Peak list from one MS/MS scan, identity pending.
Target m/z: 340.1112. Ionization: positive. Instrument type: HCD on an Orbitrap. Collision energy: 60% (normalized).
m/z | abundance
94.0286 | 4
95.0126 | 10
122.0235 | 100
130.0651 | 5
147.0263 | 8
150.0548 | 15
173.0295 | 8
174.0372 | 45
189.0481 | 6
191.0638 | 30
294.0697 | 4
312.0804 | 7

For [M+H]+ the neutral molecule weighs 340.1112 - 1.0073 = 339.1039.
Elemental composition C18H17N3O2S (-0.7 ppm, RDBE 12), picked from 37 formulas within 5 ppm.
Proposed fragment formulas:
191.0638 C10H11N2S+, loss of C8H7NO2
174.0372 C10H8NS+, loss of C8H10N2O2
173.0295 C10H7NS+, loss of C8H11N2O2
150.0548 C8H8NO2+, loss of C10H10N2S
122.0235 C6H4NO2+, loss of C12H14N2S
Structure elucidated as CCOc1ccc(C(=O)NCc2cncc(-c3cccs3)c2)cn1; its formula is C18H17N3O2S.
